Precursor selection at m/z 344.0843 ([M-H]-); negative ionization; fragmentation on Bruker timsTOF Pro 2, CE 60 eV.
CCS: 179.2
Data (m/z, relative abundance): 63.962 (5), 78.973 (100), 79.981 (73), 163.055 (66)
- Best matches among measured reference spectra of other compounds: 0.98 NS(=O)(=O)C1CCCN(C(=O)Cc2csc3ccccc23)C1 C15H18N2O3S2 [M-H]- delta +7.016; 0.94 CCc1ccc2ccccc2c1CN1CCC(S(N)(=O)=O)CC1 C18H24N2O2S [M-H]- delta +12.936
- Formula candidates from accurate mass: C14H20ClN3O3S (+0.5 ppm), C15H15F4N3S (-2.0 ppm), C12H22ClFNO5P (+2.2 ppm), C17H13F2N3O3 (-2.7 ppm); 86 CHNOPSFCl formulas within 10 ppm
- Which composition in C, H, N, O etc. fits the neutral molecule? C14H20ClN3O3S
- Ion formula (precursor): C14H19ClN3O3S-
- Note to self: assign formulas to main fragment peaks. 163.055 C5H11N2O2S-; 79.981 H2NO2S-; 78.973 HNO2S-
- Present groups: sulfonamide, urea, benzene ring, piperidine, aryl chloride
- Suggested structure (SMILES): c1(CCNC(=O)N2CCCC(S(N)(=O)=O)C2)cccc(Cl)c1
